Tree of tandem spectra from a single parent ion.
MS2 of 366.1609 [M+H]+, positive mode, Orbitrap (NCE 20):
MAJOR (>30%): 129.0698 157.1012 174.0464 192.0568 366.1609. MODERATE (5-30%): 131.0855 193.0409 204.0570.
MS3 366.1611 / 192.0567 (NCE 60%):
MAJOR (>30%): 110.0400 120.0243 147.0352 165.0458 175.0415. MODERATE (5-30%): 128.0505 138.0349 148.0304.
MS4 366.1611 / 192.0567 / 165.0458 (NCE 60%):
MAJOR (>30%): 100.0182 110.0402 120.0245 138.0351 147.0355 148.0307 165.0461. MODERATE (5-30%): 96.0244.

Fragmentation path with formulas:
C21H21FN3O2+, minus C12H14O gives C9H7FN3O+, minus CHN gives C8H6FN2O+
{"formula": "C21H20FN3O2", "smiles": "O=C(NCC1(c2ccccc2)CCOCC1)c1cc(F)cc2nccnc12"}
